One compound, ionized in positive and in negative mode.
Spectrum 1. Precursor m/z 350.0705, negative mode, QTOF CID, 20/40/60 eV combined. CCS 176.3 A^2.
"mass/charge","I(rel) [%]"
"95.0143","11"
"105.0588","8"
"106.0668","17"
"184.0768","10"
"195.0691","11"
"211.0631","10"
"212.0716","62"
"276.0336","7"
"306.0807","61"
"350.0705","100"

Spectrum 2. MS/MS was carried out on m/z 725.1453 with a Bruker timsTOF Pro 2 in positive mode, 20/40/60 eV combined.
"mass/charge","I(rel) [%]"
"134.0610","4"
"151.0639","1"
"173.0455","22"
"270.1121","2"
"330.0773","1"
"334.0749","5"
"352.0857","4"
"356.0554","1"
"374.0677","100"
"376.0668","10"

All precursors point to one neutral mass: 351.0778 from 350.0705 as [M-H]-, 351.0780 from 725.1453 as [2M+Na]+.
Formula	C16H17NO6S
Fragments	from the [M-H]- precursor, 306.0807 C15H16NO4S-; 276.0336 C13H10NO4S-; 106.0668 C7H8N-; 105.0588 C7H7N-
Smiles	COc1ccc(OC)c(S(=O)(=O)Nc2ccc(C)cc2C(=O)O)c1
Name	2-(2,5-dimethoxybenzenesulfonamido)-5-methylbenzoic acid
